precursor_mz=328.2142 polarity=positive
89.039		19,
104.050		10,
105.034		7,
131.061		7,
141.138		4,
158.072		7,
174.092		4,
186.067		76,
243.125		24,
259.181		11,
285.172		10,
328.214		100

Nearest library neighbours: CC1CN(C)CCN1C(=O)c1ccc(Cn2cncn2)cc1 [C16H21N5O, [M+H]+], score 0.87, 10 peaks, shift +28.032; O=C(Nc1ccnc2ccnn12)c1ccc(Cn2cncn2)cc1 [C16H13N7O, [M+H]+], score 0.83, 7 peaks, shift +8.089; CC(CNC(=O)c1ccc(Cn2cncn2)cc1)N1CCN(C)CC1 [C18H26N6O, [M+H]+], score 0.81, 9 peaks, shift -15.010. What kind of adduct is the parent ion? [M+H]+. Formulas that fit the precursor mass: C18H25N5O (+3.1 ppm), C10H29N7O3S (+5.1 ppm), C14H31ClFN3O2 (-6.0 ppm), C17H29NO5 (+7.2 ppm); 16 CHNOPSFCl formulas within 10 ppm. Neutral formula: C18H25N5O. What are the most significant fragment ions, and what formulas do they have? 243.125 C13H15N4O+; 186.067 C10H8N3O+; 89.039 C7H5+. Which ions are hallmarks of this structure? 105.034 = benzoyl. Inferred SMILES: CCCN1CCCN(C(=O)c2ccc(Cn3cncn3)cc2)CC1. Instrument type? Bruker timsTOF Pro 2. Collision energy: 20/40/60 eV combined. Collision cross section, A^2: 184.5.
